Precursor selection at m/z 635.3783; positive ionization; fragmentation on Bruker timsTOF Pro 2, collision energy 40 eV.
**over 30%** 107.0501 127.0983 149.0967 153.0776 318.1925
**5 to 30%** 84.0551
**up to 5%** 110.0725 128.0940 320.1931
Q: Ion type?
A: [2M+H]+
Q: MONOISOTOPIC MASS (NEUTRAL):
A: 317.1852
Q: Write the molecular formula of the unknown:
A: C16H23N5O2
Q: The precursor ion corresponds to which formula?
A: C32H47N10O4+
Q: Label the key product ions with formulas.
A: 153.0776 C6H9N4O+; 149.0967 C10H13O+; 127.0983 C5H11N4+
Q: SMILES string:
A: CC(C)Oc1ccc(CNC(=O)NC(C)c2nncn2C)cc1
Q: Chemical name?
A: 3-[1-(4-methyl-4H-1,2,4-triazol-3-yl)ethyl]-1-{[4-(propan-2-yloxy)phenyl]methyl}urea
